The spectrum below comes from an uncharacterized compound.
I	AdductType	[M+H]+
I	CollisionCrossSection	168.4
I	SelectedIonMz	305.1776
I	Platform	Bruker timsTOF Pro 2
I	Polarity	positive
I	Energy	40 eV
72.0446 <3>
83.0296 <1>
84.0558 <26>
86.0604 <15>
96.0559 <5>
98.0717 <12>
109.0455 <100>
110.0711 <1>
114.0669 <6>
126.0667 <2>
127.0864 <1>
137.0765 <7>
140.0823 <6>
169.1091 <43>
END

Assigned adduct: [M+H]+. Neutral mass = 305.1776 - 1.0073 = 304.1703 Da.
Formula: C16H21FN4O, +1.3 ppm, RDBE 8 (one of 18 candidates at 10 ppm).
Interpretation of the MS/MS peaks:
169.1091 C7H13N4O+, loss of C9H9F
137.0765 C9H10F+, loss of C7H12N4O
114.0669 C4H8N3O+, loss of C12H14FN
109.0455 C7H6F+, loss of C9H16N4O; fluorobenzyl
98.0717 C4H8N3+, loss of C12H14FNO
86.0604 C4H8NO+, loss of C12H14FN3
84.0558 C3H6N3+, loss of C13H16FNO
Each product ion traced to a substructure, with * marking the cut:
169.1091 *N1CCOC(c2nncn2C)C1
137.0765 *C(CC)c1ccc(F)cc1
114.0669 *OC(*)c1nncn1C
109.0455 *C(*)c1ccc(F)cc1
All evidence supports C16H21FN4O with the connectivity CCC(c1ccc(F)cc1)N1CCOC(c2nncn2C)C1.
